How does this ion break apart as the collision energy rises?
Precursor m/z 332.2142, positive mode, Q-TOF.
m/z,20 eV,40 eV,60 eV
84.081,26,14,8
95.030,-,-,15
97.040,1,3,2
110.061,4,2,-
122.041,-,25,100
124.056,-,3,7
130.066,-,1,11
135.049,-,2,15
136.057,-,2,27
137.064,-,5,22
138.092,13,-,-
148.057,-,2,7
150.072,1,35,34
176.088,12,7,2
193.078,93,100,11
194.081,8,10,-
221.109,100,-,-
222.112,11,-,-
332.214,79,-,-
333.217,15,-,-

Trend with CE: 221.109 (C12H14FN2O+) dominant early, 122.041 (C7H5FN+) dominant late.
Selected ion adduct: [M+H]+. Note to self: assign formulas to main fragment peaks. 221.109 C12H14FN2O+, 193.078 C10H10FN2O+, 176.088 C11H11FN+, 150.072 C9H9FN+, 138.092 C8H12NO+, 137.064 C8H8FN+, 136.057 C8H7FN+, 135.049 C8H6FN+. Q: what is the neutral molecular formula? C19H26FN3O. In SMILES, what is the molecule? c1cccc(NC2CCN(C(=O)NCC3(C4CC4)CC3)CC2)c1F.
